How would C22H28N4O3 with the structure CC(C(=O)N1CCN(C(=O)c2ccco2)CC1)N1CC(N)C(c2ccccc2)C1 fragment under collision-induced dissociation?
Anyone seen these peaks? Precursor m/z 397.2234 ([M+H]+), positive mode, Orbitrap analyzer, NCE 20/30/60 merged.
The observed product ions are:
56.0494 33 C3H6N+
68.0494 287 C4H6N+
85.0759 30 C4H9N2+
91.0541 38 C7H7+
117.0698 30 C9H9+
129.0697 113 C10H9+
132.0807 59 C9H10N+
146.0964 48 C10H12N+
172.1121 106 C12H14N+
189.1386 999 C12H17N2+
397.2235 117 C22H29N4O3+
